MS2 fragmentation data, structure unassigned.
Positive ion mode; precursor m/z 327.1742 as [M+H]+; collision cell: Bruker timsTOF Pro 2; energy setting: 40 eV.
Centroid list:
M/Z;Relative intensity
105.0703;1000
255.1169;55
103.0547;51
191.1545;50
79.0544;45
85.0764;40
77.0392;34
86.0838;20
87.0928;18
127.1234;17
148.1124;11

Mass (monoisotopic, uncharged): 326.1664. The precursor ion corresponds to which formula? C16H27N2O3S+. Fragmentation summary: 255.1169 C12H19N2O2S+; 105.0703 C8H9+; 103.0547 C8H7+. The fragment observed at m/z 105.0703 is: C8H9+. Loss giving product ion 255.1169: C4H8O. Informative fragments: 77.0392 = phenyl. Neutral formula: C16H26N2O3S. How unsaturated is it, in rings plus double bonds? 5. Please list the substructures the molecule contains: alcohol, tertiary amine, sulfonamide, benzene ring, piperazine. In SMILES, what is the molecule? C1CN(S(=O)(=O)CCc2ccccc2)CCN1C(C)(C)CO.
